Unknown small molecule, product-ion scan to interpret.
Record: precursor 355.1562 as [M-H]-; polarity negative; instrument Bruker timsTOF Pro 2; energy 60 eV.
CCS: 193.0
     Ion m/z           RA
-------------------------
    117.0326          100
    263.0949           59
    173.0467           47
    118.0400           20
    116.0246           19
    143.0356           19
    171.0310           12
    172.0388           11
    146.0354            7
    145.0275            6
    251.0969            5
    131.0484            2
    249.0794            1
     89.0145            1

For [M-H]- the neutral molecule weighs 355.1562 + 1.0073 = 356.1635.
Elemental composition C22H20N4O (-0.7 ppm, RDBE 15), picked from 62 formulas within 10 ppm.
Assigned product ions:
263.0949 C15H11N4O-, loss of toluene (C7H8)
173.0467 C8H5N4O-, loss of C14H14
172.0388 C8H4N4O-, loss of C14H15
171.0310 C8H3N4O-, loss of C14H16
146.0354 C7H4N3O-, loss of C15H15N
143.0356 C7H3N4-, loss of C15H16O
118.0400 C6H4N3-, loss of C16H15NO
117.0326 C8H5O-, loss of C14H14N4
116.0246 C6H2N3-, loss of C16H17NO
Best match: N-benzyl-N-(2-phenylethyl)-3H-imidazo[4,5-b]pyridine-6-carboxamide (C22H20N4O), SMILES O=C(c1cnc2[nH]cnc2c1)N(CCc1ccccc1)Cc1ccccc1
